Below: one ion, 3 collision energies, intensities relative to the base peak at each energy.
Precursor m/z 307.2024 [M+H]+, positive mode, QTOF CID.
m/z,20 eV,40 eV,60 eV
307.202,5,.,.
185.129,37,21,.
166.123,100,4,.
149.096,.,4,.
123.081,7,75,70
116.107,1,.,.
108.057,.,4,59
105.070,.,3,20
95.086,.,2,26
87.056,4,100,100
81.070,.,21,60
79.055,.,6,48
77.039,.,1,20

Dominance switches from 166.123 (C10H16NO+) to 87.056 (C3H7N2O+) across the collision energy range.
Question: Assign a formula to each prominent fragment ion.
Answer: 185.129 C9H17N2O2+, 166.123 C10H16NO+, 123.081 C8H11O+, 108.057 C7H8O+, 105.070 C8H9+, 95.086 C7H11+, 87.056 C3H7N2O+, 81.070 C6H9+
Question: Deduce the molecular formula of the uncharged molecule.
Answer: C17H26N2O3
Question: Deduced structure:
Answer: Cc1cc(C)cc(OCCNC(=O)NC2CCC(O)CC2)c1
Question: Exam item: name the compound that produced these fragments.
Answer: 3-[2-(3,5-dimethylphenoxy)ethyl]-1-(4-hydroxycyclohexyl)urea
